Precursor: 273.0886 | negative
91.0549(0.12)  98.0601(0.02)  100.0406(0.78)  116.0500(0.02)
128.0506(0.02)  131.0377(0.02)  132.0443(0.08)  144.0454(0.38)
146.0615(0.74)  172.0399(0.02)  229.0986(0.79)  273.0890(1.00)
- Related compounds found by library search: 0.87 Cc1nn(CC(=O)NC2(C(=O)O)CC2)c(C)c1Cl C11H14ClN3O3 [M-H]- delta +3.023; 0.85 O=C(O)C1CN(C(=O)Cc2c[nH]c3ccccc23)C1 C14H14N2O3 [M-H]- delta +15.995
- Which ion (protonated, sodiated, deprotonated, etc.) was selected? [M-H]-
- Possible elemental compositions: C14H14N2O4 (+1.9 ppm), C11H21ClF2OS (-4.0 ppm), C12H19FN2S2 (-5.4 ppm), C13H17F2O2P (+9.0 ppm); 34 CHNOPSFCl formulas within 10 ppm
- Which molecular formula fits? C14H14N2O4
- Functional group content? carboxylic acid, amide, lactam, benzene ring
- SMILES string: O=C(CN1Cc2ccccc2C1=O)NC1(C(=O)O)CC1
- Instrument: Bruker timsTOF Pro 2
- Collision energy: 20/40/60 eV combined
- CCS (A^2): 168.0
